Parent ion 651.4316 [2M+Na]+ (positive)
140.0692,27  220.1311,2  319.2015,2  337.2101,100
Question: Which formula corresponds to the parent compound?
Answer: C16H30N2O4
Question: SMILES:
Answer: N1(C(=O)NCCC(OCC)C2CCCC2)CCOCC1CO
Question: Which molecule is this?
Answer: (3R)-N-(3-cyclopentyl-3-ethoxypropyl)-3-(hydroxymethyl)morpholine-4-carboxamide
Question: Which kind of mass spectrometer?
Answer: Bruker timsTOF Pro 2
Question: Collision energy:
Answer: 60 eV
Question: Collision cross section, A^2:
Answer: 250.2
